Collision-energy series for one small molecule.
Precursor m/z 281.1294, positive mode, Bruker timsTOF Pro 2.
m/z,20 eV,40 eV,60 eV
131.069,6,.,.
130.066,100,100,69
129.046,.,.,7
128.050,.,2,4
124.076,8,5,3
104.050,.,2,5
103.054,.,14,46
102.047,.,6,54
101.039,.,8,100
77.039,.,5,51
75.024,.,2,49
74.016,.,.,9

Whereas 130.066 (C9H8N+) is the most intense fragment under gentle conditions, 101.039 (C8H5+) prevails under harsh ones.
Adduct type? [M+H]+. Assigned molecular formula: C17H16N2O2. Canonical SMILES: C#Cc1cccc(NCC(=O)Nc2cccc(OC)c2)c1.
